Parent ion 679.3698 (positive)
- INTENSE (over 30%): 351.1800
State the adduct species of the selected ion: [2M+Na]+
What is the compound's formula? C18H24N4O2
Formula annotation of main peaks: 351.1800 C18H24N4NaO2+
Which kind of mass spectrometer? Bruker timsTOF Pro 2
Which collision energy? 40 eV
CCS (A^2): 252.0
